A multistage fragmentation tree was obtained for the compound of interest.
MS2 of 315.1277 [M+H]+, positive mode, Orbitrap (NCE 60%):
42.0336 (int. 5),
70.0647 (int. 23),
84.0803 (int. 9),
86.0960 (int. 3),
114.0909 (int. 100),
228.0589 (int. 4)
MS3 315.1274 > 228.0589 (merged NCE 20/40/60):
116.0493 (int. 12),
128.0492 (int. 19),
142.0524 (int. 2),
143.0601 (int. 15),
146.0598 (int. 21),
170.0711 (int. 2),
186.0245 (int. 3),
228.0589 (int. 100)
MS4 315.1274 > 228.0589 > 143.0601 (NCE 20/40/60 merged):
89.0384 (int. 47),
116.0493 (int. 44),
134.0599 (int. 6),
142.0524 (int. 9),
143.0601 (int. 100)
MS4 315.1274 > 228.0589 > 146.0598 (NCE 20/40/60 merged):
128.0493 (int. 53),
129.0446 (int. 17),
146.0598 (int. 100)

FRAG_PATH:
C16H19N4OS+ -(C4H9NO)-> C12H10N3S+
Q: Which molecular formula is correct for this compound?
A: C16H18N4OS
Q: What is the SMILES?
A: c1ccc2c(c1)ccc1nnc(SCCN3CCOCC3)n12
Q: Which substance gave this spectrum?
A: 2-(4-morpholinyl)ethyl [1,2,4]triazolo[4,3-a]quinolin-1-yl sulfide
